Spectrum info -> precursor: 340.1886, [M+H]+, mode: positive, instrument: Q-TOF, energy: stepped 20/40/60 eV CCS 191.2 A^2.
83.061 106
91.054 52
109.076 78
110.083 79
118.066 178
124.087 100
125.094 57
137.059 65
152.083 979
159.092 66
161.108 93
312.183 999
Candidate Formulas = C15H30ClNO5 (+0.2 ppm), C17H21N7O (+1.7 ppm), C13H26FN3O6 (+2.2 ppm), C16H25N3O5 (+5.6 ppm), C12H27FN5O3P (-6.6 ppm); 34 CHNOPSFCl formulas within 10 ppm
Formula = C17H21N7O
Precursor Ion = C17H22N7O+
Fragments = 152.083 C7H10N3O+, 124.087 C6H10N3+, 110.083 C6H10N2+
Smiles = c1cc(-c2nnn(C(C)C(=O)Nc3c(C)nn(C)c3C)n2)ccc1C
Name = 2-[5-(4-methylphenyl)-2H-1,2,3,4-tetrazol-2-yl]-N-(1,3,5-trimethyl-1H-pyrazol-4-yl)propanamide
